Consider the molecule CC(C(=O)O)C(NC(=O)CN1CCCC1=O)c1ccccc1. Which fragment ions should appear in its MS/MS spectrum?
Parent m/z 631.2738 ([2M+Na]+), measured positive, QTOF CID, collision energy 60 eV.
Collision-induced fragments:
(121.049 : 8) | (165.063 : 57) | (165.126 : 5) | (166.048 : 88) | (184.075 : 4) | (202.086 : 8) | (327.131 : 100)
